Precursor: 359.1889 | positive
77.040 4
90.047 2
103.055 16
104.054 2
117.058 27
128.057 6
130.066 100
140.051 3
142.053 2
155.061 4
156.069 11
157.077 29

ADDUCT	[M+H]+
CANDIDATE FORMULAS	C19H23FN4O2 (+3.1 ppm), C19H32ClO2P (-3.4 ppm), C12H31N4O4PS (+3.5 ppm), C16H27ClF4N2 (+4.8 ppm), C17H31N2O2PS (-7.7 ppm); 58 CHNOPSFCl formulas within 10 ppm
FORMULA	C19H23FN4O2
SMILES	O=C(C1CC(F)CN1Cc1ccnn1-c1ccccc1)N1CCOCC1
NAME	4-[(2S,4R)-4-fluoro-1-[(1-phenyl-1H-pyrazol-5-yl)methyl]pyrrolidine-2-carbonyl]morpholine
INSTRUMENT	Bruker timsTOF Pro 2
COLLISION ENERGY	60 eV
CCS	178.4
